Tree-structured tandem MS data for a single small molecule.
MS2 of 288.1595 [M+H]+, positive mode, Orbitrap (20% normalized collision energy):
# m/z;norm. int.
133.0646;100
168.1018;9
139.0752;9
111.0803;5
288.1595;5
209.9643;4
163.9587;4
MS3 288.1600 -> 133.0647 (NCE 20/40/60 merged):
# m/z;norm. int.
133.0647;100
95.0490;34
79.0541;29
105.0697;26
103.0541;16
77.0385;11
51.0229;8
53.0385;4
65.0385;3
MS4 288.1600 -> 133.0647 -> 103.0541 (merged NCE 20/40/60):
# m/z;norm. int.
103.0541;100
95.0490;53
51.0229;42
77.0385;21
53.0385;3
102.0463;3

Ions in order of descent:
C17H22NO3+ -(C8H13NO2)-> C9H9O+ -(CH2O)-> C8H7+
FORMULA	C17H21NO3
SMILES	O=C(NCc1cccc2c1OCC2)C12CCCC1OCC2
